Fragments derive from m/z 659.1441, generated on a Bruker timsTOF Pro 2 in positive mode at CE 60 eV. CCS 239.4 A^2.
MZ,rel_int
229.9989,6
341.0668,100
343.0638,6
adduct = [2M+Na]+
formula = C16H15ClN2O3
